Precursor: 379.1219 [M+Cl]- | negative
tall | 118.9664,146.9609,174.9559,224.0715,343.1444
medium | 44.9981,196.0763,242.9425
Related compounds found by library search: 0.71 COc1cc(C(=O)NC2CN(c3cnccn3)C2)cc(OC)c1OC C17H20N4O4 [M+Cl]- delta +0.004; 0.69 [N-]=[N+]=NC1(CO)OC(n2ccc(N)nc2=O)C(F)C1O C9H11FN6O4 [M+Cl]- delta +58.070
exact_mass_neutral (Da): 344.1525
Which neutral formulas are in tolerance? C22H20N2O2 (+0.1 ppm), C15H30Cl2O4 (+1.1 ppm), C15H17FN8O (+4.5 ppm), C20H25O3P (-4.7 ppm); 30 CHNOPSFCl formulas within 5 ppm
What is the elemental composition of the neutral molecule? C22H20N2O2
Double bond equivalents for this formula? 14
Which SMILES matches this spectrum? Cc1ccccc1N1CC(C(=O)Nc2ccc3ccccc3c2)CC1=O
Instrument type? Orbitrap ID-X, MSn scans merged into one pseudo-MS2
Energy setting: NCE 15/20/40/60 merged
